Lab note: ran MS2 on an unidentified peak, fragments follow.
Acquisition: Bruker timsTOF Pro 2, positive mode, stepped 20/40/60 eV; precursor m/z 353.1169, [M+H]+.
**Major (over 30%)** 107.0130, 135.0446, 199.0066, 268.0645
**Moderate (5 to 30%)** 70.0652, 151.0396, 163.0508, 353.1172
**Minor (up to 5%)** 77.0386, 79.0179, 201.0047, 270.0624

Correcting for [M+H]+, the parent compound comes out at 353.1169 - 1.0073 = 352.1096 Da.
Elemental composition C16H20N2O5S (+0.9 ppm, RDBE 8), picked from 103 formulas within 10 ppm.
Fragment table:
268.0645 C12H14NO4S+, loss of C4H7NO
199.0066 C8H7O4S+, loss of C8H14N2O
135.0446 C8H7O2+, loss of C8H14N2O3S
107.0130 C6H3O2+, loss of C10H18N2O3S
79.0179 C5H3O+, loss of C11H18N2O4S
77.0386 C6H5+, loss of C10H16N2O5S; phenyl
70.0652 C4H8N+, loss of C12H13NO5S; pyrrolinium (proline/pyrrolidine immonium)
Substructures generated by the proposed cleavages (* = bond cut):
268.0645 *C1CCCN1S(=O)(=O)c1ccc2c(c1)OCCO2
199.0066 *S(=O)(=O)c1ccc2c(c1)OCCO2
135.0446 *c1ccc2c(c1)OCCO2
70.0652 *C1CCCN1*
Pretty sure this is 1-(2,3-dihydro-1,4-benzodioxine-6-sulfonyl)-N-(prop-2-en-1-yl)pyrrolidine-2-carboxamide, C16H20N2O5S, SMILES C=CCNC(=O)C1CCCN1S(=O)(=O)c1ccc2c(c1)OCCO2.
